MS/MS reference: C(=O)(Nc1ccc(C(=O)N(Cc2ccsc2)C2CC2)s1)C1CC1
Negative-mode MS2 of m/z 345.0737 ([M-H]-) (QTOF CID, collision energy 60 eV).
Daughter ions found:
92.0143 103
95.9914 507 C4H2NS-
96.9992 999 C4H3NS-
107.9913 32 C5H2NS-
108.0458 223
110.0070 327 C5H4NS-
123.0147 46 C6H5NS-
123.9866 342 C5H2NOS-
132.0331 71
136.0228 62 C7H6NS-
137.0307 89 C7H7NS-
145.0408 69
150.0019 102 C7H4NOS-
150.9978 101
164.0175 521 C8H6NOS-
192.0498 71
Collision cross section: 187.8
